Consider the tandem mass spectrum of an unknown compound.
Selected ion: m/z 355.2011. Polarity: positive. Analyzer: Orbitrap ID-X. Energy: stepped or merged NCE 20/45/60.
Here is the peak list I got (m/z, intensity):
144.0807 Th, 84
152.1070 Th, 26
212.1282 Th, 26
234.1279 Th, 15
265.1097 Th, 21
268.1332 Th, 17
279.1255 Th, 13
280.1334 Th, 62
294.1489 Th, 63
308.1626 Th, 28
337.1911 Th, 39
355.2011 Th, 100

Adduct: [M+H]+
Formula: C21H26N2O3
Class: Alkaloids and derivatives > Eburnan-type alkaloids
Smiles: CCC12CCCN3CCc4c(n(c5ccccc45)C(O)(C(=O)OC)C1)C32
Name: vincamine
Reported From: Vinca minor, Vinca major and 6 more
